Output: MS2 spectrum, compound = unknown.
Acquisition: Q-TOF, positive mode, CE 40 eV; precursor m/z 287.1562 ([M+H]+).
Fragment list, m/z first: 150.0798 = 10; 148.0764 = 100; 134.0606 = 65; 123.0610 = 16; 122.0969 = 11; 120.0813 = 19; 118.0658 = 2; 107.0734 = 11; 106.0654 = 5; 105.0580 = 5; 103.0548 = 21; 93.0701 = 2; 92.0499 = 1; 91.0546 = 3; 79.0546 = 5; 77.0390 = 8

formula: C17H19FN2O
smiles: CN(C)c1ccc(C(=O)NCCc2cccc(F)c2)cc1
